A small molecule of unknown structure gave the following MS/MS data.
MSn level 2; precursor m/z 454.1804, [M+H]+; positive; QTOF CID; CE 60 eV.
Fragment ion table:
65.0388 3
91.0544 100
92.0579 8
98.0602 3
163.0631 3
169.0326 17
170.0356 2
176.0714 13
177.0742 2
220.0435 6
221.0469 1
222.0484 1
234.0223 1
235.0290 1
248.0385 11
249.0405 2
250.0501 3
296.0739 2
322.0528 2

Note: [M+H]+ assumed; M = 454.1804 - 1.0073 = 453.1731 Da.
Taking C24H27N3O4S from the 210 candidates at 10 ppm (+2.0 ppm error, RDBE 13).
The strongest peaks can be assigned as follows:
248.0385 C12H10NO3S+, loss of C12H18N2O
220.0435 C11H10NO2S+, loss of C13H18N2O2
98.0602 C5H8NO+, loss of C19H20N2O3S
91.0544 C7H7+, loss of C17H21N3O4S; benzyl/tropylium
Give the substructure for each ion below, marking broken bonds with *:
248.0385 *C(=O)c1csc(-c2ccc(OC)c(OC)c2)n1
220.0435 *c1csc(-c2ccc(OC)c(OC)c2)n1
91.0544 *Cc1ccccc1
Thus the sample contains N-[(4-benzylmorpholin-2-yl)methyl]-2-(3,4-dimethoxyphenyl)-1,3-thiazole-4-carboxamide (C24H27N3O4S), drawn as C1C(CNC(=O)c2csc(-c3ccc(OC)c(OC)c3)n2)OCCN1Cc1ccccc1.
